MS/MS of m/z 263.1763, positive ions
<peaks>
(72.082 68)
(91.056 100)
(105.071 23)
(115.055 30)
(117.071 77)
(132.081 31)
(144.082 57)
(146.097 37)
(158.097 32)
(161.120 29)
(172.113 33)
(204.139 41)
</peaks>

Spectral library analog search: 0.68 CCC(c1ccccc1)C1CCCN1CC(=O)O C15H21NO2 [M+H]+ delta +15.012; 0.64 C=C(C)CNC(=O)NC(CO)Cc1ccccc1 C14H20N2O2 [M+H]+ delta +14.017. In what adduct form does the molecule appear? [M+H]+. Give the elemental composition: C15H22N2O2. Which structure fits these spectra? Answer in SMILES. CCN1CCOC(CNC(C)=O)C1c1ccccc1. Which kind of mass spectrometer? Bruker timsTOF Pro 2. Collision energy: 40 eV. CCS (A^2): 160.0.
